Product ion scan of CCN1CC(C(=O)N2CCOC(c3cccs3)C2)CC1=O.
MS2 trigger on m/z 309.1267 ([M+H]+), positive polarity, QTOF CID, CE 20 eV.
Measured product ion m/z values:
309.1271: 100% [C15H21N2O3S+]; 252.0692: 78% [C12H14NO3S+]; 225.1243: 19% [C11H17N2O3+]
170.0645: 19% [C8H12NOS+]; 254.0679: 8%; 184.0965: 7% [C9H14NO3+]
168.0671: 5% [C8H10NO3+]; 112.0768: 5% [C6H10NO+]; 152.0540: 4% [C8H10NS+]
126.0563: 4% [C6H8NO2+]; 140.0709: 3% [C7H10NO2+]; 169.0567: 2% [C8H11NOS+]
